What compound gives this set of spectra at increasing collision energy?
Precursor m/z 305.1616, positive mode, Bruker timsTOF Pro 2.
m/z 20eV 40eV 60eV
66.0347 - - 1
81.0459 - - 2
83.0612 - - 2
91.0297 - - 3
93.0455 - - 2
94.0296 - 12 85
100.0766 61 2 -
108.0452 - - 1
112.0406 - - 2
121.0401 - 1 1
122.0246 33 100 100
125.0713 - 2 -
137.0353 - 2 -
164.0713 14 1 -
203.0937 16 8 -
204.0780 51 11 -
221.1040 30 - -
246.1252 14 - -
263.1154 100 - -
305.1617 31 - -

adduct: [M+H]+
formula: C15H20N4O3
smiles: CC(=O)NC(C)(C)c1noc(-c2cccnc2OC(C)C)n1
